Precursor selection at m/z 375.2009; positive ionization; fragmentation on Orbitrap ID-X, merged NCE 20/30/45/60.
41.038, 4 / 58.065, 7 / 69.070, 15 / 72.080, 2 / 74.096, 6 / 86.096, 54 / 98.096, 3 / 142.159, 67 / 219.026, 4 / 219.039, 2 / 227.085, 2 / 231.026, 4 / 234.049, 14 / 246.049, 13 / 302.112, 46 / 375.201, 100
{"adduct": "[M+H]+", "candidate_formulas": "C10H25F3N10S (-0.1 ppm), C20H27FN4S (-1.1 ppm), C22H28ClFN2 (+3.0 ppm); 33 CHNOPSFCl formulas within 5 ppm", "formula": "C20H27FN4S", "fragments": "302.112 C16H17FN3S+; 246.049 C12H9FN3S+; 234.049 C11H9FN3S+; 142.159 C9H20N+; 86.096 C5H12N+; 74.096 C4H12N+; 69.070 C5H9+; 58.065 C3H8N+", "neutral_losses": "C4H11N (diethylamine) to 302.112", "smiles": "CCN(CC)CCCC(C)Nc1c(C#N)c(SC)nc2ccc(F)cc12"}
